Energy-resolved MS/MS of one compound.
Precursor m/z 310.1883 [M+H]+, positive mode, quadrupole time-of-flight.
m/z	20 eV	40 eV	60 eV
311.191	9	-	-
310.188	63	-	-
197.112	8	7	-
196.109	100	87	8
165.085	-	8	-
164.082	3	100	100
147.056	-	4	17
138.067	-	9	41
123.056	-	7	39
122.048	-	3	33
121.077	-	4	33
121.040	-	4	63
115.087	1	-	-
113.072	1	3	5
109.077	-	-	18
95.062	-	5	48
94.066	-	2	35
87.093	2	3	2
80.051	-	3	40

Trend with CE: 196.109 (C9H14N3O2+) dominant early, 164.082 (C8H10N3O+) dominant late.
fragments: 196.109 C9H14N3O2+, 164.082 C8H10N3O+, 147.056 C8H7N2O+, 138.067 C6H8N3O+, 123.056 C6H7N2O+, 121.077 C7H9N2+, 121.040 C6H5N2O+, 109.077 C6H9N2+
formula: C14H23N5O3
smiles: C(COC)n1nc(C)c(NC(=O)N2CCNC(=O)C2C)c1C
